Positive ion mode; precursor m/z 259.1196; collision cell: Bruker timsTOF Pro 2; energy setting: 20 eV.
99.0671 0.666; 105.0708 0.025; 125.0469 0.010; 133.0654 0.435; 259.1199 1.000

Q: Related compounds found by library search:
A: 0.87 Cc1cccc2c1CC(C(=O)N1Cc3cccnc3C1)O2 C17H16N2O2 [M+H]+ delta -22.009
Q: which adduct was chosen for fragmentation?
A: [M+H]+
Q: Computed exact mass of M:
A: 258.1117
Q: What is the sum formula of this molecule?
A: C13H14N4O2
Q: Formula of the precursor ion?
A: C13H15N4O2+
Q: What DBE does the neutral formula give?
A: 9
Q: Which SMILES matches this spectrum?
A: O1CCC(C(=O)Nc2ncnn2C)c2ccccc21
Q: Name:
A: N-(1-methyl-1H-1,2,4-triazol-5-yl)-3,4-dihydro-2H-1-benzopyran-4-carboxamide
